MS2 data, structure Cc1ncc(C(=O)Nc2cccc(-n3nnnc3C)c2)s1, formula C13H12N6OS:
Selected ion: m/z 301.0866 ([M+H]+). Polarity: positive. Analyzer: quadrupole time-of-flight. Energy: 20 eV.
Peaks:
126.0013 / 100 C5H4NOS+, 258.0701 / 47, 98.0064 / 28 C4H4NS+, 146.0714 / 21, 255.0705 / 21,
100.0220 / 16 C4H6NS+, 273.0811 / 12, 174.0666 / 11, 301.0874 / 10 C13H13N6OS+, 149.0713 / 5,
232.0541 / 4, 131.0609 / 3, 199.0741 / 3, 148.0870 / 2
CCS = 177.0
